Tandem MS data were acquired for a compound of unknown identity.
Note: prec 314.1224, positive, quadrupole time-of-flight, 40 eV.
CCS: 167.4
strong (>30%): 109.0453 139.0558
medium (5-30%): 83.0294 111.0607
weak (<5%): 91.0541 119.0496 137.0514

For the [M+H]+ case the neutral comes to 314.1224 - 1.0073 = 313.1151 Da.
Formula: C15H20FNO3S, +1.1 ppm, RDBE 6 (one of 38 candidates at 10 ppm).
The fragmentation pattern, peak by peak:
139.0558 C8H8FO+, loss of C7H13NO2S
111.0607 C7H8F+, loss of C8H13NO3S
109.0453 C7H6F+, loss of C8H15NO3S; fluorobenzyl
83.0294 C5H4F+, loss of C10H17NO3S
Answer: C15H20FNO3S, COc1ccc(F)cc1CS(=O)CC(=O)NC1CCCC1
Stereoisomers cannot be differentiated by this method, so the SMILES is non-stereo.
